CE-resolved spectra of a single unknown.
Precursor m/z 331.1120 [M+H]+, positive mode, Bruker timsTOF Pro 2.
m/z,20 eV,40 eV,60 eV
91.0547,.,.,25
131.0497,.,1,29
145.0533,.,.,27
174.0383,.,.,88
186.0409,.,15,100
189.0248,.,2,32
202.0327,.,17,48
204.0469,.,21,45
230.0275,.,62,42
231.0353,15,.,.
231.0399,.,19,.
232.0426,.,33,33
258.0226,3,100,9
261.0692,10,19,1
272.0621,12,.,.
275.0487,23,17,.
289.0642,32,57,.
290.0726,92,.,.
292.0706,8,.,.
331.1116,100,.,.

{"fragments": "290.0726 C14H14N2O3S+; 289.0642 C14H13N2O3S+; 275.0487 C13H11N2O3S+; 272.0621 C14H12N2O2S+; 261.0692 C13H13N2O2S+; 258.0226 C13H8NO3S+; 232.0426 C12H10NO2S+; 231.0353 C12H9NO2S+", "formula": "C17H18N2O3S", "smiles": "C=CCOc1ccc(C=Cc2ncc(C(=O)NC)s2)cc1OC"}
